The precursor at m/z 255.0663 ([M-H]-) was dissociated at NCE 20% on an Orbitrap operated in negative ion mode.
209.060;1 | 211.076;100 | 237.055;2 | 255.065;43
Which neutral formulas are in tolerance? C15H12O4 (+0.1 ppm), C8H12N6O2S (-2.6 ppm), C10H13ClN4O2 (+3.4 ppm); 13 CHNOPSFCl formulas within 5 ppm
Which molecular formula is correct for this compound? C15H12O4
Annotate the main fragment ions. 211.076 C14H11O2-
Superclass/class: 2-benzopyrans
Which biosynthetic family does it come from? Shikimates and Phenylpropanoids > Coumarins
Proposed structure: C1(=O)OC(c2ccc(O)cc2)Cc2cccc(O)c21
What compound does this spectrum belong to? Hydrangenol
